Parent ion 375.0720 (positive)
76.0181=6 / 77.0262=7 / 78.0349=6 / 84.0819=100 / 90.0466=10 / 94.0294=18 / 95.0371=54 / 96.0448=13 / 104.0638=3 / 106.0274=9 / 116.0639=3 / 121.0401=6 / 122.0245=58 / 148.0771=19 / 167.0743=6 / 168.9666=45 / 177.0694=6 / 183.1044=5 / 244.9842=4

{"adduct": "[M+H]+", "formula": "C18H19BrN2O2", "smiles": "O=C(c1cc[nH]c(=O)c1)N1CCCCC1Cc1cccc(Br)c1", "instrument": "Bruker timsTOF Pro 2", "collision_energy": "60 eV", "ccs": "174.2"}
